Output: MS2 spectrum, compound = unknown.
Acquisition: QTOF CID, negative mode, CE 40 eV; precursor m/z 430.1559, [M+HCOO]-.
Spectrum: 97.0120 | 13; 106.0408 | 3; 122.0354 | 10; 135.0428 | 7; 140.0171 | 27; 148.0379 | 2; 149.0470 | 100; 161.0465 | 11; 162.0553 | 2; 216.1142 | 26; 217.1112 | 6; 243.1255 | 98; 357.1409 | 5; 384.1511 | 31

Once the [M+HCOO]- adduct is accounted for, M = 430.1559 - 44.9982 = 385.1577 Da.
Exam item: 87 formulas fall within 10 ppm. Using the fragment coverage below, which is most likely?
C17H17F2N9 +0.5 ppm, 100%
C19H23N5O2S +1.2 ppm, 100%
C14H18F3N9O -2.5 ppm, 100%
Fragment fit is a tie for C19H23N5O2S and C17H17F2N9. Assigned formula C19H23N5O2S (+1.2 ppm, RDBE 11).
The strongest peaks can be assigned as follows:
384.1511 C19H22N5O2S-, loss of formic acid from the adduct (CH2O2)
357.1409 C18H21N4O2S-, loss of C2H3NO2
243.1255 C13H15N4O-, loss of C7H9NO3S
216.1142 C12H14N3O-, loss of C8H10N2O3S
161.0465 C7H5N4O-, loss of C13H19NO3S
149.0470 C6H5N4O-, loss of C14H19NO3S
140.0171 C6H6NOS-, loss of C14H18N4O3
122.0354 C5H4N3O-, loss of C15H20N2O3S
97.0120 C5H5S-, loss of C15H19N5O4
Fragment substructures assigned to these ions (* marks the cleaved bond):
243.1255 *C(C)C1CCN(c2ncnc3onc(C)c23)CC1
149.0470 *N(*)c1ncnc2onc(C)c12
140.0171 *NC(=O)c1cscc1C
122.0354 *c1ncnc2onc(*)c12
Result: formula C19H23N5O2S, SMILES Cc1cscc1C(=O)NC(C)C1CCN(c2ncnc3onc(C)c23)CC1
